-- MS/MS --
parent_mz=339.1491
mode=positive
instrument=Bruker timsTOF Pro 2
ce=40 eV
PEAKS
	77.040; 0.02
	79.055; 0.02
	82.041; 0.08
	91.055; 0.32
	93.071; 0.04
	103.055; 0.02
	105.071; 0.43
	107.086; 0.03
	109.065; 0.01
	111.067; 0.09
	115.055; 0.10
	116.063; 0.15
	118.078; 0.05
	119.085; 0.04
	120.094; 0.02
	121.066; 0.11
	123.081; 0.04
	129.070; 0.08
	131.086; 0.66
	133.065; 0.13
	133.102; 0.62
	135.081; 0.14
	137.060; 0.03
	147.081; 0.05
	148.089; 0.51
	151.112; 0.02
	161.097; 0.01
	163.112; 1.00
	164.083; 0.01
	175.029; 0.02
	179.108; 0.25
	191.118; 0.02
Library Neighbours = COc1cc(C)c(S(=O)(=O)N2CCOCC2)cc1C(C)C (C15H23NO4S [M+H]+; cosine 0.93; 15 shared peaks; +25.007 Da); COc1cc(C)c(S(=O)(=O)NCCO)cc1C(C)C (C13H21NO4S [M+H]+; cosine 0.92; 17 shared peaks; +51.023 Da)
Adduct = [M+H]+
Candidate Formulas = C15H28ClO4P (+1.3 ppm), C15H22N4O3S (+1.7 ppm), C10H17F3N8O2 (-2.5 ppm), C13H27N2O4PS (-3.2 ppm), C14H25Cl2FN4 (-6.5 ppm); 53 CHNOPSFCl formulas within 10 ppm
Formula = C15H22N4O3S
Fragments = 163.112 C11H15O+, 133.102 C10H13+, 131.086 C10H11+, 105.071 C8H9+, 91.055 C7H7+
Smiles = COc1cc(C)c(S(=O)(=O)N(C)Cc2nnc[nH]2)cc1C(C)C
